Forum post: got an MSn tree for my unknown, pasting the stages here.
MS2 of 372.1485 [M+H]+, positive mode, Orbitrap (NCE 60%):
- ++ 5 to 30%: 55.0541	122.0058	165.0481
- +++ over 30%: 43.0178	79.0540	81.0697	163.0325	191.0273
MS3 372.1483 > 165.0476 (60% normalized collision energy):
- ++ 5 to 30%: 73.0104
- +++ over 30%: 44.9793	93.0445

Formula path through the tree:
C18H22N5O2S+ -(C10H13N3O2)-> C8H9N2S+
{"formula": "C18H21N5O2S", "smiles": "Cc1nc(-n2cccc2)sc1C(=O)Nc1cnn(CC2CCCCO2)c1"}
